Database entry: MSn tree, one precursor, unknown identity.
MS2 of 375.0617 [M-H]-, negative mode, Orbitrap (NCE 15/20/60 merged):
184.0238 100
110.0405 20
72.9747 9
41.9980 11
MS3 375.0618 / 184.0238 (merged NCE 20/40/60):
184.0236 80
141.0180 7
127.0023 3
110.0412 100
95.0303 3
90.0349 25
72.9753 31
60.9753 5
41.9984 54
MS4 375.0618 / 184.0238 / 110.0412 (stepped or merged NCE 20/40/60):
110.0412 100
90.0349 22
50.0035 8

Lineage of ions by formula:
C18H13F2N2O3S-, minus C10H6FNO2 gives C8H7FNOS-, minus C2H2OS gives C6H5FN-
FORMULA: C18H14F2N2O3S
SMILES: O=C(CSC1CC(=O)N(c2ccc(F)cc2)C1=O)Nc1cccc(F)c1
